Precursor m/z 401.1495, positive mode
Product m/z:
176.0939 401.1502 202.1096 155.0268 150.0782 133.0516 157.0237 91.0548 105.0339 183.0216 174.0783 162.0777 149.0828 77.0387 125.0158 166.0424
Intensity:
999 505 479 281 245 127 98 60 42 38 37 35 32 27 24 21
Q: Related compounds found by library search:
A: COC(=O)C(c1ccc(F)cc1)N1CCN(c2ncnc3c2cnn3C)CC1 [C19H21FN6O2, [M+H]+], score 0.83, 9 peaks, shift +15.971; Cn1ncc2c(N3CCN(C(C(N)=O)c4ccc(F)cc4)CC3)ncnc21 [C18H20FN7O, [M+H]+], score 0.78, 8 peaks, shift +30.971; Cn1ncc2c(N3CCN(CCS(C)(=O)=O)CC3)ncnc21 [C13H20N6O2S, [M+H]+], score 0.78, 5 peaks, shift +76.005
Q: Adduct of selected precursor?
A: [M+H]+
Q: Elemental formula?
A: C19H21ClN6O2
Q: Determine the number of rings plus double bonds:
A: 12
Q: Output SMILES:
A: COC(=O)C(c1ccccc1Cl)N1CCN(c2ncnc3c2cnn3C)CC1
Q: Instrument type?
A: Bruker timsTOF Pro 2
Q: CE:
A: stepped 20/40/60 eV
Q: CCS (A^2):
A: 195.0
